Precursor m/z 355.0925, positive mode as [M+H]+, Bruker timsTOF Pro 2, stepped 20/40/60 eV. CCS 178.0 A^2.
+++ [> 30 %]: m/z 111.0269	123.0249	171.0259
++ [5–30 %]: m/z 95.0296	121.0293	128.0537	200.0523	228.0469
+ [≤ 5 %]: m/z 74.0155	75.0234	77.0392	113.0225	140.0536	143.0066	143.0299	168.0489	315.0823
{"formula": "C16H16F2N2O3S", "smiles": "O=C(CNC(=O)c1ccccc1OC(F)F)NCCc1cccs1"}
